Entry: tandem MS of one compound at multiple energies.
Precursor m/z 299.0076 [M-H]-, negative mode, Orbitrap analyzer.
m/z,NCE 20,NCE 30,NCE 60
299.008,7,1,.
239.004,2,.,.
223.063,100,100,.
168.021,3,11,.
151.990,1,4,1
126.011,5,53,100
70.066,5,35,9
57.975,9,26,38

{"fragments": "168.021 C8H7ClNO-; 57.975 CNS-", "formula": "C12H13ClN2OS2", "smiles": "O=C(CCSC1=NCCS1)Nc1ccc(Cl)cc1"}
